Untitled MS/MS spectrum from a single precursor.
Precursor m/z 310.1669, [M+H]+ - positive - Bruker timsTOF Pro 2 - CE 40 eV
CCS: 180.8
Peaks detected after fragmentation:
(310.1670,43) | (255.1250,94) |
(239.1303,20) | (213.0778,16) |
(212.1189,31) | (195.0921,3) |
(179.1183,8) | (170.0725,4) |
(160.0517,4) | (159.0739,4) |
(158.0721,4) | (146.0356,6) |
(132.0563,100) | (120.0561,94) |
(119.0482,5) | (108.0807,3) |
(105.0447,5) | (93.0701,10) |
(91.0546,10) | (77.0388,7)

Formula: C17H19N5O
Groups: aniline nitrogen; nitrile; pyridine; pyrrolidine
Smiles: CCc1nnc(C23CCCC2CN(c2ccncc2C#N)C3)o1
